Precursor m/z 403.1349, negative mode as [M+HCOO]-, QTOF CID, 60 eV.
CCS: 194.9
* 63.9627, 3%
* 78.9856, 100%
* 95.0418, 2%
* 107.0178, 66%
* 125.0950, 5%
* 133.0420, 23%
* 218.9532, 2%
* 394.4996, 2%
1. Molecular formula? C16H23FN2O4S
2. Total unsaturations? 6
3. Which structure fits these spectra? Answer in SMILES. N(C(=O)NC(C)c1c(F)cccc1OC)C1CCC(C)S(=O)(=O)C1
